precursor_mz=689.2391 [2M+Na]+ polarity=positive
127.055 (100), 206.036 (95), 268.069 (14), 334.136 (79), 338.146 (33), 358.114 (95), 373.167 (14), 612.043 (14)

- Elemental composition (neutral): C17H20ClN3O2
- What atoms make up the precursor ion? C34H40Cl2N6NaO4+
- Deduced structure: Cc1nc(CC2CCCN(C(=O)c3cccc(Cl)c3C)C2)no1
- MS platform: Bruker timsTOF Pro 2
- Collision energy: 60 eV
- CCS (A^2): 245.5
